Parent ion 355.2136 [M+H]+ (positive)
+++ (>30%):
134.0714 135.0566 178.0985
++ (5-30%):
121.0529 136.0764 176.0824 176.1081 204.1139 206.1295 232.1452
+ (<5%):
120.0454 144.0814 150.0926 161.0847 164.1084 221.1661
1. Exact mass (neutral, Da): 354.2056
2. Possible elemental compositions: C20H26N4O2 (+2.1 ppm), C19H30O6 (+5.9 ppm), C20H31FO2S (+9.7 ppm); 39 CHNOPSFCl formulas within 10 ppm
3. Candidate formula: C20H26N4O2
4. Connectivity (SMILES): COc1ccccc1N1CCC(C)N(C(=O)c2n[nH]c3c2CCC3)CC1
5. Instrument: Bruker timsTOF Pro 2
6. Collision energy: 40 eV
7. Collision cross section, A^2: 183.3
